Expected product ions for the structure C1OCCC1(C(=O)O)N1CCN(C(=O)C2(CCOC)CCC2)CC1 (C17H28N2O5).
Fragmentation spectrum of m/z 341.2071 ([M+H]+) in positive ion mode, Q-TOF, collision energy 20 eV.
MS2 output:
msms <- data.frame(peak_mz = c(79.055, 81.070, 83.087, 113.097, 141.092, 309.182, 341.208),
  rel = c(25, 179, 35, 503, 999, 26, 287),
  assignment = c("C6H7+", "C6H9+", "C6H11+", "C7H13O+", "C8H13O2+", "C16H25N2O4+", "C17H29N2O5+"))
CCS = 174.6
